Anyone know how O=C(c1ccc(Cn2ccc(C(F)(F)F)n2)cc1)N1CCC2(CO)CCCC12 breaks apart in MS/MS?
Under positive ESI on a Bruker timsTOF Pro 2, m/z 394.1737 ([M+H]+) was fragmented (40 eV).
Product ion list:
91.0549 6
140.1078 4
205.0569 4
225.0636 12
230.1545 8
253.0588 100
258.1490 10
394.1739 3
Collision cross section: 197.6
